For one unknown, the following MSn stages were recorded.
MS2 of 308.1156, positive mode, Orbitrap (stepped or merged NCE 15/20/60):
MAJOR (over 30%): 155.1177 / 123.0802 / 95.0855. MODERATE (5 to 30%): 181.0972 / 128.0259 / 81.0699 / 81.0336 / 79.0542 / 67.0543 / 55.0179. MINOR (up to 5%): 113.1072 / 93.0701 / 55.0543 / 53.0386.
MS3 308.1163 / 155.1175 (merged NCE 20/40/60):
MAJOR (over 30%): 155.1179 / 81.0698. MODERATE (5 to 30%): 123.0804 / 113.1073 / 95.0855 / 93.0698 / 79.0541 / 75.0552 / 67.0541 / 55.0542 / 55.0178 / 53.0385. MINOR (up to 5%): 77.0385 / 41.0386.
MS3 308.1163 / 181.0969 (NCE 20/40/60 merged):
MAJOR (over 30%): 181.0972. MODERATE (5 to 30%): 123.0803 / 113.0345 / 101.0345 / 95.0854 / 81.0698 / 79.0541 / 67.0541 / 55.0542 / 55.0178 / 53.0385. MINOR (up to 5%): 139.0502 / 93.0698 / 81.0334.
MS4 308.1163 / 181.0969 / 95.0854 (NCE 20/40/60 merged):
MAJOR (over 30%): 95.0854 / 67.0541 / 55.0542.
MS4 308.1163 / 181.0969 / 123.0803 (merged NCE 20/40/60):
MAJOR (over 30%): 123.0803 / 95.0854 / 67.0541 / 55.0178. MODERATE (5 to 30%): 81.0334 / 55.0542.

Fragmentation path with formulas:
C15H19ClN3O2+, minus C7H4ClNO gives C8H15N2O+
C15H19ClN3O2+, minus C6H6ClN gives C9H13N2O2+, minus C2H2N2O2 gives C7H11+
C15H19ClN3O2+, minus C6H6ClN gives C9H13N2O2+, minus CH2N2O gives C8H11O+
Adduct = [M+H]+
Formula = C15H18ClN3O2
Class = Benzenoids > Benzene and substituted derivatives > N-phenylureas
Smiles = O=C(NNC(=O)C1C2CCCCC21)Nc1ccc(Cl)cc1
